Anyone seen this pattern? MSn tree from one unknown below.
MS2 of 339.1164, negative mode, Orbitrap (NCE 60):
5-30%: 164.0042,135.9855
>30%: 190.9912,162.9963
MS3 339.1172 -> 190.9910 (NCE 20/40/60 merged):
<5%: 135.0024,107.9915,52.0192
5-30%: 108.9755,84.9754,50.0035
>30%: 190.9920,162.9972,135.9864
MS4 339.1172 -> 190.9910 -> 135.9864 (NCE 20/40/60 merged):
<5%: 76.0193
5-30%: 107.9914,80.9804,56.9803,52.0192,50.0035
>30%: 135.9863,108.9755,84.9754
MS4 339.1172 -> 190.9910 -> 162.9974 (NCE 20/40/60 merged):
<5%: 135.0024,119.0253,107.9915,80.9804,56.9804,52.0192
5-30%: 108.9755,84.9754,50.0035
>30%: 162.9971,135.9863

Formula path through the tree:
C19H19N2O2S- -(C11H16)-> C8H3N2O2S- -(C2HNO)-> C6H2NOS-
C19H19N2O2S- -(C11H16)-> C8H3N2O2S- -(CO)-> C7H3N2OS-
Determine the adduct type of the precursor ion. [M-H]-. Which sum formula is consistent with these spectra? C19H20N2O2S. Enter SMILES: CCOc1ccc2nc(NC(=O)C(CC)c3ccccc3)sc2c1.
